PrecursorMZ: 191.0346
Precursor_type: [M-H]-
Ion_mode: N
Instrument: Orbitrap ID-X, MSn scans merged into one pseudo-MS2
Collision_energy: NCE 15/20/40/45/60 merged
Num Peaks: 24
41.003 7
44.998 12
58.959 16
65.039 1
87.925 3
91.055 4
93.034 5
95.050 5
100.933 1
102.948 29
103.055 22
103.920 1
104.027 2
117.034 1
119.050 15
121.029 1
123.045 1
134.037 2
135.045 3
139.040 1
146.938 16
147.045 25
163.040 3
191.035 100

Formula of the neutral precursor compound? C10H8O4
Suggested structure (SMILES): Cc1cc(=O)oc2cc(O)c(O)cc12
What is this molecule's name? 4-Methylesculetin
